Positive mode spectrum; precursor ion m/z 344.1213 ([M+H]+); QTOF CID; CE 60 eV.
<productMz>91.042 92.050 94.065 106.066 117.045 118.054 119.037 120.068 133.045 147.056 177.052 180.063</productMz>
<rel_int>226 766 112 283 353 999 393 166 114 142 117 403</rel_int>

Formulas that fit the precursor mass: C18H15F2N3O2 (+2.3 ppm), C10H14FN9O4 (-3.7 ppm), C21H14FN3O (+5.6 ppm), C13H15F6N3O (+6.1 ppm), C20H22ClNS (-6.2 ppm); 69 CHNOPSFCl formulas within 10 ppm. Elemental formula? C18H15F2N3O2. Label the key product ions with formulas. 180.063 C10H8F2N+; 117.045 C7H5N2+. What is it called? 5-(3,4-difluorophenyl)-1-{imidazo[1,5-a]pyridine-6-carbonyl}pyrrolidin-3-ol. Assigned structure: O=C(c1ccc2cncn2c1)N1CC(O)CC1c1ccc(F)c(F)c1.
